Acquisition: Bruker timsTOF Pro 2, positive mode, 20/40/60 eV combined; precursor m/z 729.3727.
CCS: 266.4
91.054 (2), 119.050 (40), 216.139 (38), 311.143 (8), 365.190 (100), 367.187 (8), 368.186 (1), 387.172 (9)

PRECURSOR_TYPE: [2M+H]+. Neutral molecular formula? C19H28N2O3S. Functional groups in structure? amide; sulfonamide; benzene ring. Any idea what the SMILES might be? C1CC(N(C2CCC2)S(C)(=O)=O)CCCN1C(=O)c1cccc(C)c1.
